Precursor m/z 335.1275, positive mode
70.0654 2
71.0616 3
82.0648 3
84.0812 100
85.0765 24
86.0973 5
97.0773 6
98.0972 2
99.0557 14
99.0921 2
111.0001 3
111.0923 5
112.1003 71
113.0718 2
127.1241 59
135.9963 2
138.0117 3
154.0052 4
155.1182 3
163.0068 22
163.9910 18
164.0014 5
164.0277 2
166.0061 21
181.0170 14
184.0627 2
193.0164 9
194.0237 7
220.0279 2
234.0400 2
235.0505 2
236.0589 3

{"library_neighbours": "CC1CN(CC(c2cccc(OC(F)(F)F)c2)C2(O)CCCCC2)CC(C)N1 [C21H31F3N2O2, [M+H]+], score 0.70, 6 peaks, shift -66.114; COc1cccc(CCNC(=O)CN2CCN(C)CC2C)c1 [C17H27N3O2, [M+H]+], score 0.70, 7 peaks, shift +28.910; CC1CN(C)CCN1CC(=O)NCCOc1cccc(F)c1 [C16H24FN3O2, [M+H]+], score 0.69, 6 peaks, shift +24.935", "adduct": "[M+H]+", "formula": "C16H19ClN4O2", "fragments": "163.0068 C8H4ClN2+, 127.1241 C7H15N2+, 112.1003 C6H12N2+, 85.0765 C4H9N2+, 84.0812 C5H10N+", "groups": "lactam; tertiary amine; benzene ring; piperazine; pyrimidine; aryl chloride", "smiles": "CC(C)N1CCN(Cc2nc3ccc(Cl)cc3c(=O)[nH]2)CC1=O", "name": "6-chloro-2-{[3-oxo-4-(propan-2-yl)piperazin-1-yl]methyl}-3,4-dihydroquinazolin-4-one", "instrument": "Bruker timsTOF Pro 2", "collision_energy": "60 eV", "ccs": "180.8"}
